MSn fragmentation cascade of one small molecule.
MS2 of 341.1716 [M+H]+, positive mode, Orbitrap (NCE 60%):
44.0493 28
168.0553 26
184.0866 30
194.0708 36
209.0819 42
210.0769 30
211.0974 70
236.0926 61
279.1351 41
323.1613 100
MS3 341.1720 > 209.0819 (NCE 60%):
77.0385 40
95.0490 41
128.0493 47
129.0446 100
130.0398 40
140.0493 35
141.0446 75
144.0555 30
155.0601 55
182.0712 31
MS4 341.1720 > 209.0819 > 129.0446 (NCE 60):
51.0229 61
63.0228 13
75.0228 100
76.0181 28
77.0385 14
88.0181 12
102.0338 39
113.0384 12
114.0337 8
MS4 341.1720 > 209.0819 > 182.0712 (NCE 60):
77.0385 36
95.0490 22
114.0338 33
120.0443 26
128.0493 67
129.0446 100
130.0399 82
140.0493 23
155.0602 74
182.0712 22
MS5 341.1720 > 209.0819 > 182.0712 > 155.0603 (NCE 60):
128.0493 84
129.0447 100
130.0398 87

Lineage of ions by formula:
C17H21N6O2+ -(C5H12N2O2)-> C12H9N4+ -(CHN)-> C11H8N3+ -(CHN)-> C10H7N2+
Q: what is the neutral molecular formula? C17H20N6O2. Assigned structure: c12cnn(-c3ccccc3)c1nc(NCCO)nc2N1CCOCC1.
